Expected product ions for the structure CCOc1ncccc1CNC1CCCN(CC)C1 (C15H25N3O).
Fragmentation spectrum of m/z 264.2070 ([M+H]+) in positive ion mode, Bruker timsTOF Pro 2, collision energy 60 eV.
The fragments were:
Tall (>30%): 80.050 [C5H6N+], 84.081 [C5H10N+], 108.045 [C6H6NO+], 112.113 [C7H14N+]. Medium (5-30%): 78.034 [C5H4N+], 82.065 [C5H8N+], 92.050 [C6H6N+], 110.097 [C7H12N+]. Short (<5%): 98.096 [C6H12N+].
CCS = 162.5
